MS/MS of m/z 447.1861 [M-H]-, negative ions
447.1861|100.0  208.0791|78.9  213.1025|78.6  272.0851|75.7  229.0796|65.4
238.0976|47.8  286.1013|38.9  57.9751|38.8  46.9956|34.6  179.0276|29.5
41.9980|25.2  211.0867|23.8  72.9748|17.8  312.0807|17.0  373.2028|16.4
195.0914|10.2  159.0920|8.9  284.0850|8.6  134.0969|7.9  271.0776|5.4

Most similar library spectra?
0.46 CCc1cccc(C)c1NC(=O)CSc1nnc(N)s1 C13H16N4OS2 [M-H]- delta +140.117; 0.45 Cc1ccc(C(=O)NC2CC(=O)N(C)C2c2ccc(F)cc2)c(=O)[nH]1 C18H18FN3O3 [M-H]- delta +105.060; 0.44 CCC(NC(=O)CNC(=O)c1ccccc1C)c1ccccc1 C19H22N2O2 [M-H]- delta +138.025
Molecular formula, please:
C25H28N4O2S
Key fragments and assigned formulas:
286.1013 C15H16N3OS-, 272.0851 C14H14N3OS-, 238.0976 C14H12N3O-, 208.0791 C11H14NOS-, 179.0276 C8H7N2OS-, 57.9751 CNS-, 46.9956 CH3S-, 41.9980 CNO-
Which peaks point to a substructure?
41.9980 = cyanate
How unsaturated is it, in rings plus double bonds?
14
Identify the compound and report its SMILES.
Cc1cc(C)c(NC(=O)CSc2nc(=O)n(Cc3ccncc3)c3c2CCCC3)c(C)c1
Instrument:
Orbitrap ID-X
Which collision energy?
stepped or merged NCE 20/45/60
